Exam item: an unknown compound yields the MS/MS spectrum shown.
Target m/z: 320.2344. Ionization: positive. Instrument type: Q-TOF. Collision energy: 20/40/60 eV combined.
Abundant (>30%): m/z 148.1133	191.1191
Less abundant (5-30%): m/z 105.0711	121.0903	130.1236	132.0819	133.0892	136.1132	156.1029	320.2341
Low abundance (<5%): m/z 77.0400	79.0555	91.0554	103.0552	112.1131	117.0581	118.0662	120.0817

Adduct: [M+H]+
Formula: C18H29N3O2
Smiles: Cc1ccc(CNC(=O)N2CCC(C)(CO)CC2)c(N(C)C)c1
